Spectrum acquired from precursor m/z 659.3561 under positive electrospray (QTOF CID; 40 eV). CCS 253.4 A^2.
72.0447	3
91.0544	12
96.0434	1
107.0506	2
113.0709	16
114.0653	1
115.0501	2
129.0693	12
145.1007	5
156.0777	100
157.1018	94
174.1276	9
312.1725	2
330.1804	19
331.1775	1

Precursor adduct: [2M+H]+
Molecular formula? C18H23N3O3
Write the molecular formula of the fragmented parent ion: C36H47N6O6+
What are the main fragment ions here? 330.1804 C18H24N3O3+, 157.1018 C12H13+, 156.0777 C6H10N3O2+
Which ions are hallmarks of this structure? 91.0544 = benzyl/tropylium
Functional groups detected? alcohol, urea, benzene ring
Give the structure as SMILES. Cc1noc(C)c1NC(=O)NC(c1ccccc1)C1(CO)CCC1
